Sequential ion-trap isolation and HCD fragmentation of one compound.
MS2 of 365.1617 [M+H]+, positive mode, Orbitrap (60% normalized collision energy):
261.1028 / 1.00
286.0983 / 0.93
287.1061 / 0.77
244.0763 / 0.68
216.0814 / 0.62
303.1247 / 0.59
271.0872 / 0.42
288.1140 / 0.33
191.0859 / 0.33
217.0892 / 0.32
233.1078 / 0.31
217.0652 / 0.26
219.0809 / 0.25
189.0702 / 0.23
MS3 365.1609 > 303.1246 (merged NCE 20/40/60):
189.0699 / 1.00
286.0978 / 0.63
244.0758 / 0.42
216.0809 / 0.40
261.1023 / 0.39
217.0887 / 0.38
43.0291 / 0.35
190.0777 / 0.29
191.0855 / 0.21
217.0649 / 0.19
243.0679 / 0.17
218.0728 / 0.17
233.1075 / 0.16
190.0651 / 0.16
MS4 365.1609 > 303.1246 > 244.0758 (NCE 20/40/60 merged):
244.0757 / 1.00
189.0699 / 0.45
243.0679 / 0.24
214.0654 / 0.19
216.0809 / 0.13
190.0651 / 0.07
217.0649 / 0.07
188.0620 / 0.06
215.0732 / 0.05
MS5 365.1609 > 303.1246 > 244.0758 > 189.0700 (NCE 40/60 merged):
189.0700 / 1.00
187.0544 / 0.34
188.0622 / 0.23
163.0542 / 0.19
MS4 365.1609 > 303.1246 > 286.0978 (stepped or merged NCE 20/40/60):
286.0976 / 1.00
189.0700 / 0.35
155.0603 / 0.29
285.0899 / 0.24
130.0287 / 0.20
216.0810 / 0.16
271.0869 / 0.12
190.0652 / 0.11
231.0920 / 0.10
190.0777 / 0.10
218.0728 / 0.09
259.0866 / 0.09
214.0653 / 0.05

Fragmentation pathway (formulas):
C20H21N4O3+ -(C2H6O2)-> C18H15N4O+ -(CH5N3)-> C17H10NO+ -(C2HNO)-> C15H9+
C20H21N4O3+ -(C2H6O2)-> C18H15N4O+ -(H3N)-> C18H12N3O+
Formula: C20H20N4O3
Smiles: CON=C(N)c1ccc(-c2ccc(-c3ccc(C(N)=NOC)cc3)o2)cc1
Name: N-methoxy-4-[5-[4-(N-methoxycarbamimidoyl)phenyl]furan-2-yl]benzenecarboximidamide
